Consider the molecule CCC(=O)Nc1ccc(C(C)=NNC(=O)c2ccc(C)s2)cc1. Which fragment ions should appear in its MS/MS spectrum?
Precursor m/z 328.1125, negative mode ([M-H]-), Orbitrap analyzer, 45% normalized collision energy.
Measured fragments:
41.998 (I=1.000), 187.086 (I=0.785), 97.011 (I=0.706), 148.076 (I=0.705), 230.092 (I=0.491), 189.102 (I=0.316), 131.061 (I=0.245), 174.092 (I=0.210), 173.071 (I=0.194)
